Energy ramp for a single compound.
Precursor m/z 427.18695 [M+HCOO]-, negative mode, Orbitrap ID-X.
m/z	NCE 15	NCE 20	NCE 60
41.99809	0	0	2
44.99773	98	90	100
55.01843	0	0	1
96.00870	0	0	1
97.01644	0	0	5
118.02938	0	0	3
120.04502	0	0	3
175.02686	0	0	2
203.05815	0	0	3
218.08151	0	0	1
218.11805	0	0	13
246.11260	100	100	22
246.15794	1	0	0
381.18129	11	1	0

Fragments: 381.18129 C22H25N2O4-; 246.11260 C14H16NO3-; 218.11805 C13H16NO2-
Formula: C22H26N2O4
Smiles: CCCOc1ccc(CNC(=O)C2CC(=O)N(c3ccc(OC)cc3)C2)cc1
